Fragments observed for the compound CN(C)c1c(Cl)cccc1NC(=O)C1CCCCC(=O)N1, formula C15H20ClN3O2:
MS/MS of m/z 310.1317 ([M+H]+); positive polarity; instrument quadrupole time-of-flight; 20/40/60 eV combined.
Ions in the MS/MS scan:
• 84.081 — 8.5 C5H10N+
• 95.050 — 2.8 C6H7O+
• 98.097 — 5.0 C6H12N+
• 112.076 — 22.2 C6H10NO+
• 141.022 — 6.3
• 156.046 — 19.6 C10H6NO+
• 167.038 — 3.9 C8H8ClN2+
• 171.069 — 41.5 C8H12ClN2+
• 181.053 — 2.1 C9H10ClN2+
• 197.048 — 3.4 C9H10ClN2O+
• 292.122 — 7.7 C15H19ClN3O+
• 310.132 — 100.0 C15H21ClN3O2+
